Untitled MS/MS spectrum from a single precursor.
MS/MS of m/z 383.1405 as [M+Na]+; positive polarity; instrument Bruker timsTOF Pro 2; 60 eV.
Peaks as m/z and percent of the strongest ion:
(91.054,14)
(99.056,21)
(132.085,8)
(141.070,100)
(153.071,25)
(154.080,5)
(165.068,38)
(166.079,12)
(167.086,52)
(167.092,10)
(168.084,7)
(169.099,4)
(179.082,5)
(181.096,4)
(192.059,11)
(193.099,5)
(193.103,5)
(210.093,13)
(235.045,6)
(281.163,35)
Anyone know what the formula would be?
C19H24N2O3S
What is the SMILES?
N(CCS(C)(=O)=O)C(=O)N1CCC(c2cccc3ccccc23)CC1
